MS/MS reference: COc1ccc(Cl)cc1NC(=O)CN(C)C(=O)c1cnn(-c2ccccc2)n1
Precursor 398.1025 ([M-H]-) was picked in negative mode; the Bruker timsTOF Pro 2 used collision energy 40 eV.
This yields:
92.050 27 "C6H6N-"
107.012 4
117.046 21
122.036 12 "C5H4N3O-"
132.008 5
140.998 18
144.057 8 "C8H6N3-"
163.087 9 "C9H11N2O-"
167.985 100 "C7H3ClNO2-"
200.071 9
215.094 34 "C11H11N4O-"
227.059 33 "C10H12ClN2O2-"
CCS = 206.7
